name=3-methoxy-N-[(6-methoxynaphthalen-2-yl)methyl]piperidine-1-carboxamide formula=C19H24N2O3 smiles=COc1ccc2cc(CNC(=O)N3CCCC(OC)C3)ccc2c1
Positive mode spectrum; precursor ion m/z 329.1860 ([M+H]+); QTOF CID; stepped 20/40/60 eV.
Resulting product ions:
84.0813|0.13 C5H10N+
116.1075|0.13 C6H14NO+
128.0624|0.29 C10H8+
142.0866|0.36 C7H12NO2+
156.0574|0.06 C11H8O+
171.0809|1.00 C12H11O+
329.1866|0.04 C19H25N2O3+
